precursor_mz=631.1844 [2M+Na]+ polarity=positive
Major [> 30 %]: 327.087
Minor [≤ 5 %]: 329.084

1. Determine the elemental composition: C16H17ClN2O2
2. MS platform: Bruker timsTOF Pro 2
3. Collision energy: 20 eV
4. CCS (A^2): 244.1
